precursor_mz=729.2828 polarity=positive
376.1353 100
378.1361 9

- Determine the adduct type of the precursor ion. [2M+Na]+
- Identify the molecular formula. C18H24FNO3S
- For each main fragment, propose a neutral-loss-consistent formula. 376.1353 C18H24FNNaO3S+
- Instrument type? Bruker timsTOF Pro 2
- CE: 60 eV
- Collision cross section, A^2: 257.8
